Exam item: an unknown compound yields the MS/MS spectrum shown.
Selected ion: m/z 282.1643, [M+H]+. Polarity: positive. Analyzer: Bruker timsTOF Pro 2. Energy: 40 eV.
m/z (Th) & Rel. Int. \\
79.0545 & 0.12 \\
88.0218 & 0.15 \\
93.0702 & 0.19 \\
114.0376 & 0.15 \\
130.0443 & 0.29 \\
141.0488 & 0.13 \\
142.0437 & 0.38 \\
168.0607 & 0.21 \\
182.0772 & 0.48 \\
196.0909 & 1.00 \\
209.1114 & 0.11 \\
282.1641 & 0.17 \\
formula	C14H23N3OS
name	2-[1-(3-ethyl-1,2,4-thiadiazol-5-yl)piperidin-2-yl]cyclopentan-1-ol
smiles	CCc1nsc(N2CCCCC2C2CCCC2O)n1
